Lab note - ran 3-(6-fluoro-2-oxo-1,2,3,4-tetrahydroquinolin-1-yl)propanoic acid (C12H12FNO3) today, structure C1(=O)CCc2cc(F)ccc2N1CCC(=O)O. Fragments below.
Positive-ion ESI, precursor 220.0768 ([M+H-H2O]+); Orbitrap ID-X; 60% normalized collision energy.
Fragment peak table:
55.0178	985
103.0541	419
123.0604	133
124.0557	320
130.0651	655
133.0448	124
135.0478	751
148.0557	208
149.0634	55
150.0713	999
166.0663	315
